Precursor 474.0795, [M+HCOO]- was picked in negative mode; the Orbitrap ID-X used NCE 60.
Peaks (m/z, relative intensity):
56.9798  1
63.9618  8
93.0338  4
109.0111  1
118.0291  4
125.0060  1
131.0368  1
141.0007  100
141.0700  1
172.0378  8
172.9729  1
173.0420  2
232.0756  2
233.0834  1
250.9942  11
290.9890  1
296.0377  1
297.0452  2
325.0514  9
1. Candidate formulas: C20H19N3O4S2 (-0.9 ppm), C19H17FN5O2PS (-2.7 ppm), C20H13F6NO3 (+3.1 ppm), C18H20ClNO9 (-3.2 ppm), C9H20F4N7O2PS2 (+4.5 ppm); 130 CHNOPSFCl formulas within 5 ppm
2. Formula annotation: C20H19N3O4S2
3. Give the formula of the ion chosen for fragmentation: C21H20N3O6S2-
4. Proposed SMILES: CCOc1ccc(NC(=O)CSc2ccc(S(=O)(=O)c3ccccc3)nn2)cc1
5. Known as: 2-{[6-(BENZENESULFONYL)PYRIDAZIN-3-YL]SULFANYL}-N-(4-ETHOXYPHENYL)ACETAMIDE
